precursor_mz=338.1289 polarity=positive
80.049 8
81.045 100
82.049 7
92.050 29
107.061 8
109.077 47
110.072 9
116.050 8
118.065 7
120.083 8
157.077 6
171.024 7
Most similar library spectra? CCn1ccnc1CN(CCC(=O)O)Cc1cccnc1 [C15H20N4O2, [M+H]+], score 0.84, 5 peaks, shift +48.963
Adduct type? [M+H]+
Molecular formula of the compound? C14H19N5O3S
Give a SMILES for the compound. c1c(S(N)(=O)=O)cnc(C)c1C(=O)N(C)Cc1cnn(CC)c1
MS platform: Bruker timsTOF Pro 2
Energy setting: 60 eV
Collision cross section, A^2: 173.6
